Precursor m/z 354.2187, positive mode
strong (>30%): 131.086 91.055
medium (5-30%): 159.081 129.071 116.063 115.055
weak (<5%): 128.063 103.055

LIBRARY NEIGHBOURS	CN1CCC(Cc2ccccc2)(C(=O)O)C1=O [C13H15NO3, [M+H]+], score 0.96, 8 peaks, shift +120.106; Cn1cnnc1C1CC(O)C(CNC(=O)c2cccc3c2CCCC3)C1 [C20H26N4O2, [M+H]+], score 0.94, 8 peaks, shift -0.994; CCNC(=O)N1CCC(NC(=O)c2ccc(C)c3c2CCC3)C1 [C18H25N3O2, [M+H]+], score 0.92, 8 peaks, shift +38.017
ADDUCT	[M+H]+
NEUTRAL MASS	353.2103
CANDIDATE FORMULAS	C21H27N3O2 (+3.1 ppm), C17H33ClFNO3 (-5.3 ppm), C18H31N3O2S (-6.4 ppm); 30 CHNOPSFCl formulas within 10 ppm
FORMULA	C21H27N3O2
FRAGMENTS	159.081 C11H11O+, 131.086 C10H11+, 129.071 C10H9+, 128.063 C10H8+, 116.063 C9H8+, 115.055 C9H7+, 103.055 C8H7+, 91.055 C7H7+
DIAGNOSTIC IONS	91.055 = benzyl/tropylium
GROUPS	amide; benzene ring; piperidine
SMILES	CC(C)c1nc(C2CCCN(C(=O)c3cccc4c3CCCC4)C2)no1
INSTRUMENT	Bruker timsTOF Pro 2
COLLISION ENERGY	60 eV
CCS	185.2
